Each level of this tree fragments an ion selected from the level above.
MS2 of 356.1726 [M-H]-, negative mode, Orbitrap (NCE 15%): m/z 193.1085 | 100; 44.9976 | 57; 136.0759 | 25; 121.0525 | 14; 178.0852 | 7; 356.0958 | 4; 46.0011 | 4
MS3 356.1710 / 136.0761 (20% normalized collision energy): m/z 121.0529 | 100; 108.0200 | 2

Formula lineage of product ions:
C18H22N5O3-, minus C10H12N4O2 gives C8H10NO-
- Empirical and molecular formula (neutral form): C18H23N5O3
- Structural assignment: COc1ccc(NC(=O)Nc2cnc(OC)nc2N2CCCC2)c(C)c1
